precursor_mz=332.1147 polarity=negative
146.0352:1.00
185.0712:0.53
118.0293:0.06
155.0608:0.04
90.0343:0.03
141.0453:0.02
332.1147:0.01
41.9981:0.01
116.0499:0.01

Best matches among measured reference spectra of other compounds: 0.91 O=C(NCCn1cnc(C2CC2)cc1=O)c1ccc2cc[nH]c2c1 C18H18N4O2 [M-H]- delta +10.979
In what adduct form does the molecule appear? [M-H]-
Candidate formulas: C10H25ClN3O5P (-0.2 ppm), C18H15N5O2 (-1.8 ppm), C11H20FN7S2 (+4.2 ppm); 29 CHNOPSFCl formulas within 5 ppm
Proposed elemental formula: C18H15N5O2
Looking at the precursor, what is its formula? C18H14N5O2-
Proposed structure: O=C(NCCn1nnc2ccccc2c1=O)c1c[nH]c2ccccc12
Which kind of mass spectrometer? Orbitrap ID-X
Collision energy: 30% (normalized)
